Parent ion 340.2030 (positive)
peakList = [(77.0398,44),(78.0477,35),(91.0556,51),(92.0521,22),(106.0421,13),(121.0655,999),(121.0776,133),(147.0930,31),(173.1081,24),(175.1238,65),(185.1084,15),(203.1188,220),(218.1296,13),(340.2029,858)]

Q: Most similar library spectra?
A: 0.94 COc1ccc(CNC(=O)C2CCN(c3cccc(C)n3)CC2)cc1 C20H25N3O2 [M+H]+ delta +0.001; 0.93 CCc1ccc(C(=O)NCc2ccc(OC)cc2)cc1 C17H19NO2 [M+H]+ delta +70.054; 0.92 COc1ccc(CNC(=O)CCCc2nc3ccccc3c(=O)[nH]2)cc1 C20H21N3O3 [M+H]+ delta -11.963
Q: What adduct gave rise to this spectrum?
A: [M+H]+
Q: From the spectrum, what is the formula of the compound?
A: C20H25N3O2
Q: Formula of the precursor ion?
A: C20H26N3O2+
Q: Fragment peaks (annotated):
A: 203.1188 C12H15N2O+; 121.0776 C7H9N2+; 121.0655 C8H9O+
Q: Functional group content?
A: amide; methoxy; benzene ring; pyridine; piperidine
Q: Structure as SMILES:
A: COc1ccc(CNC(=O)C2CCN(c3cc(C)ccn3)CC2)cc1
Q: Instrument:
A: Bruker timsTOF Pro 2
Q: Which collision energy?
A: 20/40/60 eV combined
Q: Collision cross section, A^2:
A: 178.3
